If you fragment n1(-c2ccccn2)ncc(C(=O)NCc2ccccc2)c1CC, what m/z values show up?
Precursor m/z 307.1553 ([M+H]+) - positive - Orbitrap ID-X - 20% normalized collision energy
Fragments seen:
91.0541 0.23; 174.1026 0.05; 176.0706 0.03; 200.0818 0.22; 264.1496 0.06; 307.1556 1.00
